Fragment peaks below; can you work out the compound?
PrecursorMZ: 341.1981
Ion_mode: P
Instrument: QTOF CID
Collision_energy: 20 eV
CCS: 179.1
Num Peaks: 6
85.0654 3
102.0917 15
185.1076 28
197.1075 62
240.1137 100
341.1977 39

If [M+H]+ is correct, the neutral compound is 341.1981 - 1.0073 = 340.1908 Da.
10 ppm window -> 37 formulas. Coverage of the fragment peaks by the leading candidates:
C10H26FN8O2P +2.3 ppm, 100%
C19H24N4O2 +2.6 ppm, 100%
C9H22F2N10O2 +3.8 ppm, 100%
C11H28N6O4S +4.6 ppm, 100%
C12H21FN10O +7.2 ppm, 100%
Result: C19H24N4O2 (+2.6 ppm, RDBE 10). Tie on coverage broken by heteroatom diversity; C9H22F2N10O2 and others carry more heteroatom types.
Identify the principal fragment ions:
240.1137 C14H14N3O+, loss of C5H11NO
197.1075 C13H13N2+, loss of C6H12N2O2
185.1076 C12H13N2+, loss of C7H12N2O2
102.0917 C5H12NO+, loss of C14H13N3O
85.0654 C5H9O+, loss of C14H16N4O
Annotation: C1CCC(NC(=O)NCc2ccc(-n3ccc(C4CC4)n3)cc2)CO1, C19H24N4O2
Stereochemistry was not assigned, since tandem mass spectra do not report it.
